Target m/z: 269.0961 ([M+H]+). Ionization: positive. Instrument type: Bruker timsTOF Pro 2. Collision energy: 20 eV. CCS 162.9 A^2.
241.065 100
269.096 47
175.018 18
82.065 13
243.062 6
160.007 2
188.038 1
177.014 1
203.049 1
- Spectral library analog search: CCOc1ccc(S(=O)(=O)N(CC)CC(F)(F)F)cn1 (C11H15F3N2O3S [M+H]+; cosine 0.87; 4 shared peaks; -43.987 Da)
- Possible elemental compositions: C9H17FN2O4S (-1.8 ppm), C12H16N2O3S (+2.5 ppm), C9H15ClF2N4O (-5.3 ppm), C12H16F4S (-7.7 ppm), C13H17O4P (+8.9 ppm); 28 CHNOPSFCl formulas within 10 ppm
- So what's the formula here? C12H16N2O3S
- Which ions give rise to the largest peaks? 241.065 C10H13N2O3S+, 175.018 C5H7N2O3S+, 82.065 C5H8N+
- What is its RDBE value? 6
- Structure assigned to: N-(cyclopent-3-en-1-yl)-6-ethoxypyridine-3-sulfonamide
- Best-matching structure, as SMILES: CCOc1ccc(S(=O)(=O)NC2CC=CC2)cn1
